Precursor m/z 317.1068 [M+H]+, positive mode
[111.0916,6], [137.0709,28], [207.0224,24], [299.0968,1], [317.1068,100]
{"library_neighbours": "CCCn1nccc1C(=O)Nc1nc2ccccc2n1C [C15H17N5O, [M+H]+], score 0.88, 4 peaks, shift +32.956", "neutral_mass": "316.0994", "candidate_formulas": "C15H16N4O2S (+0.4 ppm), C16H22Cl2O2 (-0.5 ppm), C10H16F4N4OS (+4.5 ppm); 29 CHNOPSFCl formulas within 5 ppm", "formula": "C15H16N4O2S", "fragments": "207.0224 C9H7N2O2S+, 137.0709 C7H9N2O+, 111.0916 C6H11N2+", "groups": "amide, methoxy, benzene ring, pyrazole, thiazole", "smiles": "CCn1nc(C)cc1C(=O)Nc1nc2ccc(OC)cc2s1", "instrument": "Orbitrap ID-X", "collision_energy": "NCE 15"}
